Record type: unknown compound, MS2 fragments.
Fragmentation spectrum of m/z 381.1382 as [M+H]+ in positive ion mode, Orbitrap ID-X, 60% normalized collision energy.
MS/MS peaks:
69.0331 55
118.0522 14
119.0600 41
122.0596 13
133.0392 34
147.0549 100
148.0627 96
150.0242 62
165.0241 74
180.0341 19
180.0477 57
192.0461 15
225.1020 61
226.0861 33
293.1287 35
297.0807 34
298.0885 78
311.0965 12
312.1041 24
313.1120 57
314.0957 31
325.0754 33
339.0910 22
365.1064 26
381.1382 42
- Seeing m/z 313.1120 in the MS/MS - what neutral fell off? C4H4O
- What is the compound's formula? C20H20N4O2S
- Note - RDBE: 13
- Does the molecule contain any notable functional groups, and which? amide, methoxy, aniline nitrogen, benzene ring
- What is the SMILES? COc1ccc(N(C)c2nnc(-c3ccc(NC(=O)C4CC4)cc3)s2)cc1
